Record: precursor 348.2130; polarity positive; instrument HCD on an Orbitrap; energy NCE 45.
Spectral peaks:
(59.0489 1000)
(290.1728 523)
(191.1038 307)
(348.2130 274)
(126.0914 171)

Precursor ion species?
[M+H]+
What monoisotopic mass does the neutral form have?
347.2070
Formula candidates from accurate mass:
C21H27F2NO (-1.0 ppm), C17H34NO2PS (+2.7 ppm), C16H27F6N (+2.7 ppm), C14H24F3N7 (+3.4 ppm), C16H25N7O2 (-3.6 ppm); 13 CHNOPSFCl formulas within 5 ppm
Formula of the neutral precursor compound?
C16H25N7O2
Identify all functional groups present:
methoxy, tertiary amine, piperazine, morpholine, pyrazole
What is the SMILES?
COCCn1c(-c2ccnn2C)nnc1N1CCN2CCOCC2C1
